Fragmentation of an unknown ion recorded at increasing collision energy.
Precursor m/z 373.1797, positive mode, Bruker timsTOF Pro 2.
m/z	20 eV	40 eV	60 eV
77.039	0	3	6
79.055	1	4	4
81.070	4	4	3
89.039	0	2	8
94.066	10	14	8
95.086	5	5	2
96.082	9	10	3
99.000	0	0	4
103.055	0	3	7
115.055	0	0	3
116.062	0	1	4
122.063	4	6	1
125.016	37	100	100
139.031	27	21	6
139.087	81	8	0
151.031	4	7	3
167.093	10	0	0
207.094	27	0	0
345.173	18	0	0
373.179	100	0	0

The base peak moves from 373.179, C20H26ClN4O+, at the lowest energy to 125.016, C7H6Cl+, at the highest.
So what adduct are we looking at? [M+H]+. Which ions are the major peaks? 207.094 C13H16Cl+; 167.093 C7H11N4O+; 139.031 C8H8Cl+; 125.016 C7H6Cl+. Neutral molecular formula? C20H25ClN4O. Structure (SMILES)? O=C(NC(c1cccc(Cl)c1)C1CCCCC1)C1CCc2[nH]nnc2C1.
